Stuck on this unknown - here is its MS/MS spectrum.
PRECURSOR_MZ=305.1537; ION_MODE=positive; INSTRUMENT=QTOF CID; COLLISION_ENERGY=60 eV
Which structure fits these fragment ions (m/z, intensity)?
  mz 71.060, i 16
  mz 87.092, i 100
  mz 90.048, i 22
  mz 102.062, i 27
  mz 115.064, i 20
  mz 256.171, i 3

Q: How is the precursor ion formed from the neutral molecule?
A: [M+H]+
Q: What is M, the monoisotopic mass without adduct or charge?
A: 304.1457
Q: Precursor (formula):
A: C13H25N2O4S+
Q: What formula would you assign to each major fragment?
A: 115.064 C5H9NO2+, 87.092 C4H11N2+, 71.060 C3H7N2+
Q: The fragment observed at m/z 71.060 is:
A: C3H7N2+
Q: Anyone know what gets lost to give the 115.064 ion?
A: C8H16NO2S
Q: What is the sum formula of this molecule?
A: C13H24N2O4S
Q: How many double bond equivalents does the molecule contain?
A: 3
Q: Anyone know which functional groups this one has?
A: amide; alcohol; sulfonamide; piperazine
Q: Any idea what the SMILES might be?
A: O=C(CO)N1CCN(S(=O)(=O)CC2CCCCC2)CC1
Q: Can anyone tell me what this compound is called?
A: 1-(4-cyclohexylmethanesulfonylpiperazin-1-yl)-2-hydroxyethan-1-one
